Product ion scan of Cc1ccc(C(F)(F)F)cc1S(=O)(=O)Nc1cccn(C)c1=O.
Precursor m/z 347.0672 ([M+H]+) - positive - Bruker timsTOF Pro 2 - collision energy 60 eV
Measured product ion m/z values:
STRONG, 30-100%	81.0447 [C4H5N2+], 95.0606 [C5H7N2+], 96.0684 [C5H8N2+], 124.0634 [C6H8N2O+]
MEDIUM, 5-30%	67.0420 [C4H5N+], 68.0499 [C4H6N+]
WEAK, 0-5%	123.0565
